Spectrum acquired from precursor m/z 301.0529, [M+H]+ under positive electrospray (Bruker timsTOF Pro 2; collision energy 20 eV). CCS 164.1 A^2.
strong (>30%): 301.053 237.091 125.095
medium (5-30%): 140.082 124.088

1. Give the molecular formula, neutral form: C11H13ClN4O2S
2. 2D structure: n1nc(CS(=O)(=O)c2ncccc2Cl)n(C)c1CC
3. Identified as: 3-chloro-2-[(5-ethyl-4-methyl-4H-1,2,4-triazol-3-yl)methanesulfonyl]pyridine
